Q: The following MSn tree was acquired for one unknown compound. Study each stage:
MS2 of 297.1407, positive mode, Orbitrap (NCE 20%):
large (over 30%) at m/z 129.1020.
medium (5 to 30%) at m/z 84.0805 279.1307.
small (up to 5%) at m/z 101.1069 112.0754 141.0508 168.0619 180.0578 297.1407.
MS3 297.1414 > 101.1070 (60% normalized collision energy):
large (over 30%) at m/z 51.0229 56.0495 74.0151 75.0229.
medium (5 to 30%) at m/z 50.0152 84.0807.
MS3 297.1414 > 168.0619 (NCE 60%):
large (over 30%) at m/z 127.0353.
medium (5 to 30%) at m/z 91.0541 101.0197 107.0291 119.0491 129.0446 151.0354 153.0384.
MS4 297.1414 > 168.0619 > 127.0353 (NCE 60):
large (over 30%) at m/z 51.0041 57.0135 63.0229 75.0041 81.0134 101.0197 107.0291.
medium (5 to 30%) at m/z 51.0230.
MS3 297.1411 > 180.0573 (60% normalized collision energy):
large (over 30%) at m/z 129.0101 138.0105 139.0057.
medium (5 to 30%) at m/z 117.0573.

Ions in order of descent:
C15H19F2N2O2+ -(C10H6F2O2)-> C5H13N2+
C15H19F2N2O2+ -(C6H11NO2)-> C9H8F2N+ -(C2H3N)-> C7H5F2+
1. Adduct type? [M+H]+
2. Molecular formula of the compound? C15H18F2N2O2
3. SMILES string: O=C(CCc1cccc(F)c1F)NC1CCCCNC1=O
